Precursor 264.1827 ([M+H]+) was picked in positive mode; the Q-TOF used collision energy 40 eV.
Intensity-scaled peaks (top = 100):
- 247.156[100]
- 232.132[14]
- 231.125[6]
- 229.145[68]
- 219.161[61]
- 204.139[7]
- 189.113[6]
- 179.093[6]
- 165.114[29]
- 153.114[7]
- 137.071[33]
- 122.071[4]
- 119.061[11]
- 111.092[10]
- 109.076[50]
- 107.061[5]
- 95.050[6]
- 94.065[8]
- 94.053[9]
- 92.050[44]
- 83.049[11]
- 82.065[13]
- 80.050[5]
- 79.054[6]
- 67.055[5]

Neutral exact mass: 263.1746
Formula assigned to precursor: C13H22N5O+
Identify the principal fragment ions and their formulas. 247.156 C13H19N4O+, 229.145 C13H17N4+, 219.161 C12H19N4+
Which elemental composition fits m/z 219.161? C12H19N4+
Identify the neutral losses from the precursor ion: H3N (ammonia) to 247.156; CH3NO (formamide (or NH3 + CO)) to 219.161
Top-ranked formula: C13H21N5O
RDBE: 6
Anyone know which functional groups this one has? amide, aniline nitrogen, pyrrolidine
Tentative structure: CCc1nnc(N2CC(C)C(C(N)=O)C2)nc1CC
